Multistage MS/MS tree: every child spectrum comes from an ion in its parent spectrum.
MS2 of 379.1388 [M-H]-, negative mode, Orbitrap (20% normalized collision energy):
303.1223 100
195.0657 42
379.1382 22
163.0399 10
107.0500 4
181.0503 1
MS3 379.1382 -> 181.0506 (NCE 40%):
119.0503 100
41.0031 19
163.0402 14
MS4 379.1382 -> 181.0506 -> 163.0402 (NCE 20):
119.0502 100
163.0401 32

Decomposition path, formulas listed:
C19H23O8- -(C10H14O4)-> C9H9O4- -(H2O)-> C9H7O3-
Question: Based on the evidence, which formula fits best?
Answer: C19H24O8
Question: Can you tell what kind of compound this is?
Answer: Benzene and substituted derivatives / Benzoic acids and derivatives
Question: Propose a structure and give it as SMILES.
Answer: COC(=O)c1c(C)cc(OC2=C(C)C(=O)C(O)C(C)(OC)C2O)c(C)c1O
